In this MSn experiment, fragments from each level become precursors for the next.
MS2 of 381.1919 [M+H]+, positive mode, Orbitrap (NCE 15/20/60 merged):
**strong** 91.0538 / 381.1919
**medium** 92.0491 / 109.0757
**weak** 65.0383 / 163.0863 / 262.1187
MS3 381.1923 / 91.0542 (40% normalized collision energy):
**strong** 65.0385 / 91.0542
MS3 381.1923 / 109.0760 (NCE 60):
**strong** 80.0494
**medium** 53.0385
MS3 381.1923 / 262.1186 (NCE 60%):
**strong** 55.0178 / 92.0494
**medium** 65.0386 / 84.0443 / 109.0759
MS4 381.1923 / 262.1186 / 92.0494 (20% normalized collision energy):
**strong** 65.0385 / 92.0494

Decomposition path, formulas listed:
C21H25N4O3+, minus C14H18N4O3 gives C7H7+
C21H25N4O3+, minus C15H16N2O3 gives C6H9N2+
C21H25N4O3+, minus C8H9N gives C13H16N3O3+, minus C7H10N2O3 gives C6H6N+
{"formula": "C21H24N4O3", "smiles": "O=C(CCNC(=O)C1CC(=O)N(Cc2ccccc2)C1)NCc1cccnc1"}
